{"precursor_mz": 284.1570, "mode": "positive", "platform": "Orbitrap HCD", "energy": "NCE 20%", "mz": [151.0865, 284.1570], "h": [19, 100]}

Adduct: [M+H]+
Neutral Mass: 283.1496
Candidate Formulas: C14H19F2N3O (+0.4 ppm), C9H25N5OS2 (-1.2 ppm), C8H21N5O6 (+1.9 ppm), C11H26ClN3OS (+4.3 ppm), C10H26N3O2PS (+4.9 ppm); 9 CHNOPSFCl formulas within 5 ppm
Formula: C14H19F2N3O
Fragments: 151.0865 C8H11N2O+
Groups: amide, pyrazole
Smiles: c1c(C(=O)N2CC3(C2)CC(F)(F)C3)cnn1CC(C)C
